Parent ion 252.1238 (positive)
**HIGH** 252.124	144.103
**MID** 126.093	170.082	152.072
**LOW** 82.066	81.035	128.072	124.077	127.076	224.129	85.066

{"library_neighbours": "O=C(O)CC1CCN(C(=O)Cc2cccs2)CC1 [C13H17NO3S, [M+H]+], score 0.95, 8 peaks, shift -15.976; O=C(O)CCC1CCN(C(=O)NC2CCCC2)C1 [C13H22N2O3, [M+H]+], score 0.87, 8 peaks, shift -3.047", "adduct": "[M+H]+", "formula": "C13H17NO4", "groups": "carboxylic acid; amide; piperidine; furan", "smiles": "c1(CC(=O)N2CCC(CC(=O)O)CC2)ccoc1", "instrument": "Bruker timsTOF Pro 2", "collision_energy": "20 eV", "ccs": "156.9"}
